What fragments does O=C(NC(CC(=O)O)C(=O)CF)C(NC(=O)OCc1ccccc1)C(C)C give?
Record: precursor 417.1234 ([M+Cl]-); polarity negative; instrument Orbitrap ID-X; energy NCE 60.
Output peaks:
strong (>30%): 41.9981 [CNO-] 141.0665 [C6H9N2O2-] 167.0821 [C8H11N2O2-]
medium (5-30%): 96.0451 [C5H6NO-] 98.0118 112.0400 [C5H6NO2-] 123.0321 124.0764 [C7H10NO-] 166.0379 166.0870 [C9H12NO2-] 209.0925 [C10H13N2O3-]
weak (<5%): 54.0345 84.0450 [C4H6NO-] 110.0243 [C5H4NO2-] 124.0274 140.0713 [C7H10NO2-]
